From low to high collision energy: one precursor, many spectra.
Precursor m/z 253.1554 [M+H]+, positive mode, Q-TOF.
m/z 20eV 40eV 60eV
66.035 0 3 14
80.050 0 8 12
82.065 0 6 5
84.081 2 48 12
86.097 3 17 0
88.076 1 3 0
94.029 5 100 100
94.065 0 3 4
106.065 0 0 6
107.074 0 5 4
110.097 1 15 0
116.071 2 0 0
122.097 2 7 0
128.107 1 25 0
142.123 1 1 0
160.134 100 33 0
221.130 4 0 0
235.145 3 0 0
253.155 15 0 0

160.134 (C8H18NO2+) is most intense at low collision energy but is overtaken by 94.029 (C5H4NO+) at high collision energy.
{"fragments": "160.134 C8H18NO2+; 128.107 C7H14NO+; 110.097 C7H12N+; 94.029 C5H4NO+; 86.097 C5H12N+; 84.081 C5H10N+; 80.050 C5H6N+; 66.035 C4H4N+", "formula": "C13H20N2O3", "smiles": "COCC1CN(C(=O)c2ccc[nH]2)CC(C)(C)O1"}
